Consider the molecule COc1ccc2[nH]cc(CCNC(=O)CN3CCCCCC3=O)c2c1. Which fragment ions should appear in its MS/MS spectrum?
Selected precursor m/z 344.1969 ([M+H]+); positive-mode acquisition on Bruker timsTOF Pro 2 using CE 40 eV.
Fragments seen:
98.0971 50 C6H12N+
126.0918 100 C7H12NO+
154.0870 26 C8H12NO2+
